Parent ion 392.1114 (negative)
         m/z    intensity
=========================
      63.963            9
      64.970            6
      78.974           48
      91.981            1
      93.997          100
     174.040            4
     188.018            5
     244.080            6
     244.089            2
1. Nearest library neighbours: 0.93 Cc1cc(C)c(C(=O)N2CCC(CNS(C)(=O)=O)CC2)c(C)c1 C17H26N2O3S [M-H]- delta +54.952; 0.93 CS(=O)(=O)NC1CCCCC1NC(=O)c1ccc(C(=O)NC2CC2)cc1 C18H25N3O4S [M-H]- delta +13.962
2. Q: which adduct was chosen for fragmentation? [M-H]-
3. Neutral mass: 393.1181
4. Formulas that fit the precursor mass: C18H23N3O3S2 (+1.5 ppm), C15H19ClF3N5O2 (+1.9 ppm), C23H20FNO2S (-3.1 ppm), C14H29ClFNO4S2 (-6.1 ppm), C14H19N9OS2 (+8.3 ppm); 141 CHNOPSFCl formulas within 10 ppm
5. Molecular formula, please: C18H23N3O3S2
6. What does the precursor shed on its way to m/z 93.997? C17H18N2OS
7. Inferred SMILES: Cc1nc(-c2cccc(C(=O)N3CCC(CNS(C)(=O)=O)CC3)c2)cs1
8. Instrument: Bruker timsTOF Pro 2
9. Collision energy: 60 eV
10. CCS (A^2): 193.1
